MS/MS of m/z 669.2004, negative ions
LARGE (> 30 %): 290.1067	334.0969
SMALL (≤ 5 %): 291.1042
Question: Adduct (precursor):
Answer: [2M-H]-
Question: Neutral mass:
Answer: 335.1037
Question: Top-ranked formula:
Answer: C16H18ClN3O3
Question: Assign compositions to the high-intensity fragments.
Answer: 334.0969 C16H17ClN3O3-, 290.1067 C15H17ClN3O-
Question: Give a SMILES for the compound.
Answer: Cc1nn(C)c(C)c1CC(=O)NC(C(=O)O)c1ccc(Cl)cc1
Question: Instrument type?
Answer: Bruker timsTOF Pro 2
Question: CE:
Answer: 20 eV
Question: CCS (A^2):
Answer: 247.7
